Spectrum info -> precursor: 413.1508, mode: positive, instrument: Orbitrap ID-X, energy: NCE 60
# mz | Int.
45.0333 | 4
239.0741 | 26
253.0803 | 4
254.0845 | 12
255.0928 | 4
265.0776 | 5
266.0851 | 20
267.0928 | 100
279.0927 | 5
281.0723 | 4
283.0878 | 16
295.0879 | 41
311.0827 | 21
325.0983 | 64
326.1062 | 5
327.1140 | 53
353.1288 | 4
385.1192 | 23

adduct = [M+H]+
formula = C22H21FN2O5
name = ETHYL 2-{[2-(4-FLUOROPHENYL)-6-(2-METHOXYACETAMIDO)QUINOLIN-4-YL]OXY}ACETATE
smiles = CCOC(=O)COc1cc(-c2ccc(F)cc2)nc2ccc(NC(=O)COC)cc12
